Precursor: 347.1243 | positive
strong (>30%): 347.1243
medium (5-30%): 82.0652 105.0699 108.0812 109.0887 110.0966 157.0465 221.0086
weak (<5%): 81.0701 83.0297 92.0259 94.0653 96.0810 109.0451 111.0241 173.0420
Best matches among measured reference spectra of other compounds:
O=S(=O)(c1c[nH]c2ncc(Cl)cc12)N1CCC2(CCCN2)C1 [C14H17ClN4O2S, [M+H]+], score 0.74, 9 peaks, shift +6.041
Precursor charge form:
[M+H]+
What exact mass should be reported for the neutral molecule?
346.1163
Which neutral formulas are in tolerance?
C15H20F2N2O3S (+2.2 ppm), C14H23Cl2F3N2 (-5.8 ppm), C11H23ClN2O8 (+7.9 ppm), C14H22N2O6S (-8.2 ppm), C10H23N2O9P (+8.4 ppm); 90 CHNOPSFCl formulas within 10 ppm
Give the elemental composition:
C15H20F2N2O3S
Enter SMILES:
O=S(=O)(NC1CC12CCNCC2)c1ccc(OCC(F)F)cc1
Which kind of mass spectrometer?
Bruker timsTOF Pro 2
Collision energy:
stepped 20/40/60 eV
CCS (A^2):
183.3
